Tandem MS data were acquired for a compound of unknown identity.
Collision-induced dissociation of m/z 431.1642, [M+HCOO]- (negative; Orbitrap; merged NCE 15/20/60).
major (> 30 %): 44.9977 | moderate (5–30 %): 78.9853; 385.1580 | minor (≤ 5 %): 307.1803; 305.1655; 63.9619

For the [M+HCOO]- case the neutral comes to 431.1642 - 44.9982 = 386.1660 Da.
Taking C21H26N2O3S from the 46 candidates at 5 ppm (-1.1 ppm error, RDBE 10).
Product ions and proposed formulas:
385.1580 C21H25N2O3S-, loss of formic acid from the adduct (CH2O2)
307.1803 C20H23N2O-, loss of C2H4O4S
305.1655 C20H21N2O-, loss of C2H6O4S
78.9853 CH3O2S-, loss of C21H24N2O3
Candidate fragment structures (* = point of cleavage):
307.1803 *N(CC(=O)NC1CCCCC1)c1ccc2c3c(cccc13)CC2
305.1655 *N(CC(=O)NC1CCCCC1)c1ccc2c3c(cccc13)CC2
78.9853 *S(C)(=O)=O
The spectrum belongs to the C21H26N2O3S compound CS(=O)(=O)N(CC(=O)NC1CCCCC1)c1ccc2c3c(cccc13)CC2.
